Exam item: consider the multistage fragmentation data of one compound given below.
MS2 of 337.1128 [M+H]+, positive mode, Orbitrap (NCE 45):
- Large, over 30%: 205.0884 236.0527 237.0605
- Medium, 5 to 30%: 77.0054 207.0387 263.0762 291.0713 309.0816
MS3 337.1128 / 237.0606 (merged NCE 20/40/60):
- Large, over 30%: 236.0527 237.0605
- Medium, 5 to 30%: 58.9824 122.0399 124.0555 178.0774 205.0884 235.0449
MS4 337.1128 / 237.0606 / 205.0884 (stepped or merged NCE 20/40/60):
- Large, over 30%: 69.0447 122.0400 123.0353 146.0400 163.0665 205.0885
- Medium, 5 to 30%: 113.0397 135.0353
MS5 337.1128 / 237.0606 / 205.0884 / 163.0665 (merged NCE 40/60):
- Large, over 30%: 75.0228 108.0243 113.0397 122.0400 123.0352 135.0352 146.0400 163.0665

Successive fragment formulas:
C15H18FN4O2S+, minus C5H8O2 gives C10H10FN4S+, minus S gives C10H10FN4+, minus CH2N2 gives C9H8FN2+
Formula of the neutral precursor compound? C15H17FN4O2S
Translate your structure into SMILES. CCOC(=O)C(C)Sc1nnc2n1CCN2c1ccc(F)cc1
